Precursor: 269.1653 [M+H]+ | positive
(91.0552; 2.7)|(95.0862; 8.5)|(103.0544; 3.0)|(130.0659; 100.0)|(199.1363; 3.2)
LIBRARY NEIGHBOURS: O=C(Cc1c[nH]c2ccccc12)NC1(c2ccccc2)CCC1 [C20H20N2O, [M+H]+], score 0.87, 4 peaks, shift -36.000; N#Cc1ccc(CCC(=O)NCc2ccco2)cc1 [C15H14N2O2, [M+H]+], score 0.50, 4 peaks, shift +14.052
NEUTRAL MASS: 268.1576
CANDIDATE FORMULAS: C17H20N2O (+1.7 ppm), C7H18F2N8O (+3.2 ppm), C7H21FN8S (-5.1 ppm), C11H25ClN2O3 (+9.9 ppm); 14 CHNOPSFCl formulas within 10 ppm
FORMULA: C17H20N2O
FRAGMENTS: 130.0659 C9H8N+, 103.0544 C8H7+, 95.0862 C7H11+
NAME: N-[(1H-indol-2-yl)methyl]bicyclo[2.2.1]heptane-2-carboxamide
SMILES: O=C(NCc1cc2ccccc2[nH]1)C1CC2CCC1C2
INSTRUMENT: Bruker timsTOF Pro 2
COLLISION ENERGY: 40 eV
CCS: 166.4
